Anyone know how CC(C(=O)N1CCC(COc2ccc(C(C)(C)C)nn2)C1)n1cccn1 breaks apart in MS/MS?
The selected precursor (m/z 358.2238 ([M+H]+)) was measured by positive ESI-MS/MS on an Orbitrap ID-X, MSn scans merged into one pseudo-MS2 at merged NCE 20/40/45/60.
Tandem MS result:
95.0602 999 | 358.2239 926 | 206.1289 315 | 69.0446 240 | 84.0806 217 | 236.1758 206 | 68.0494 175 | 110.0963 147 | 82.0650 117 | 42.0338 77 | 153.1022 75 | 152.0818 57 | 207.1493 50 | 290.1867 44 | 52.0182 41 | 138.0913 41 | 218.1656 38 | 152.1182 38 | 56.0494 34 | 41.0386 33
